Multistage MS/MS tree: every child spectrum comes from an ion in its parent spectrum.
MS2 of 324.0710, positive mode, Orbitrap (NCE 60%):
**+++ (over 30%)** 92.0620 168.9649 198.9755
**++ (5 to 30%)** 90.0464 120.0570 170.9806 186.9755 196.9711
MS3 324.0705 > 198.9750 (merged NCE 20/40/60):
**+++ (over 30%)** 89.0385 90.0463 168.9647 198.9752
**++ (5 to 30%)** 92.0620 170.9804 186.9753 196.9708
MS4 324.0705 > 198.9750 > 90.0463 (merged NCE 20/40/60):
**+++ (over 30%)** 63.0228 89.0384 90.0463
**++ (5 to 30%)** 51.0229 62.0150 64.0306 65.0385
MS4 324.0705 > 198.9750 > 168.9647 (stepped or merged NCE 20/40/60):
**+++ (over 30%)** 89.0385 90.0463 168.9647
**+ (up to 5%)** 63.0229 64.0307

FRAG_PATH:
C14H19BrN3O+ -(C6H11N3)-> C8H8BrO+ -(CH2BrO)-> C7H6+
C14H19BrN3O+ -(C6H11N3)-> C8H8BrO+ -(CH2O)-> C7H6Br+
{"adduct": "[M+H]+", "formula": "C14H18BrN3O", "smiles": "COc1ccc(Br)cc1CNCCCn1ccnc1"}
